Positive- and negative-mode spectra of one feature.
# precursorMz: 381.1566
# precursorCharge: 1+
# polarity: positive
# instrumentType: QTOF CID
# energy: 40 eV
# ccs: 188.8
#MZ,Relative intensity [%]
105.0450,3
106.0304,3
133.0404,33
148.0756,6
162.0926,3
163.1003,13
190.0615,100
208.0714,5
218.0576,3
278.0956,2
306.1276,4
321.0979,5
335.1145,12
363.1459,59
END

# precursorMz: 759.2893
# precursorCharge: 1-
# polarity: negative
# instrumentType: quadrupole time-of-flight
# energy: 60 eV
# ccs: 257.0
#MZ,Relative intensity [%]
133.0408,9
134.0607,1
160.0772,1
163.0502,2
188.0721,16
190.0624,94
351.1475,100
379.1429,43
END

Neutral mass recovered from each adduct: 380.1493 from 381.1566 as [M+H]+, 380.1483 from 759.2893 as [2M-H]-.
1. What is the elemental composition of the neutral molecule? C20H20N4O4
2. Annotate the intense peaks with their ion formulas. from the [M+H]+ precursor, 363.1459 C20H19N4O3+; 335.1145 C18H15N4O3+; 321.0979 C17H13N4O3+; 190.0615 C9H8N3O2+; 148.0756 C9H10NO+
3. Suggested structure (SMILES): c1ccc(O)c2c1C(C)CCN2C(=O)c1ccc2c(=O)n(C)c(=O)n(C)c2n1
